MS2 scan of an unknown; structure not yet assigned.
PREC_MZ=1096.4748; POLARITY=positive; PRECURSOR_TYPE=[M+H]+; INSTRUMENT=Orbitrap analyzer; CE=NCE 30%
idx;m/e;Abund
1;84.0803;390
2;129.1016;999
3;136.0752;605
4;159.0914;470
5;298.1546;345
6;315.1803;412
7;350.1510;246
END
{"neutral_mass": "1095.4670", "precursor_ion": "C54H70N11O10S2+", "fragments": "159.0914 C10H11N2+, 136.0752 C8H10NO+", "diagnostic_ions": "159.0914 = tryptophan immonium; 136.0752 = tyrosine immonium", "formula": "C54H69N11O10S2", "rdbe": "26", "class": "Carboxylic acids and derivatives / Amino acids, peptides, and analogues", "groups": "amide, lactam, phenol, alcohol, primary amine, benzene ring, indole", "name": "Lanreotide", "smiles": "CC(C)C1NC(=O)C(CCCCN)NC(=O)C(Cc2c[nH]c3ccccc23)NC(=O)C(Cc2ccc(O)cc2)NC(=O)C(NC(=O)C(N)Cc2ccc3ccccc3c2)CSSCC(C(=O)NC(C(N)=O)C(C)O)NC1=O"}
